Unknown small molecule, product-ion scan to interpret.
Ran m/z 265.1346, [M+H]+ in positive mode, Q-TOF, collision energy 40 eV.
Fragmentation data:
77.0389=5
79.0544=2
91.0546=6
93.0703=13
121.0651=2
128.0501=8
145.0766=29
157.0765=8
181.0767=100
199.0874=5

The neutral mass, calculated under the [M+H]+ assumption, is 265.1346 - 1.0073 = 264.1273 Da.
Tolerance 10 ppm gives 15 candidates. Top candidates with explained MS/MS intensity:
C14H17FN2O2 -0.3 ppm, 41%
C17H16N2O +4.0 ppm, 100%
C7H14F2N8O +5.5 ppm, 100%
C14H20N2OS -8.7 ppm, 41%
C10H13FN8 +9.9 ppm, 96%
Fragment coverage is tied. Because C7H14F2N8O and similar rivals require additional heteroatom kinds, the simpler C17H16N2O is chosen (+4.0 ppm; RDBE 11).
Taking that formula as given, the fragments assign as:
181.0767 C12H9N2+, loss of C5H8O
157.0765 C10H9N2+, loss of C7H8O
145.0766 C9H9N2+, loss of C8H8O
128.0501 C9H6N+, loss of C8H11NO
93.0703 C7H9+, loss of C10H8N2O
91.0546 C7H7+, loss of C10H10N2O
77.0389 C6H5+, loss of C11H12N2O; phenyl
Correct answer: O=C(Nc1cccc2cccnc12)C1CC2C=CC1C2 with formula C17H16N2O
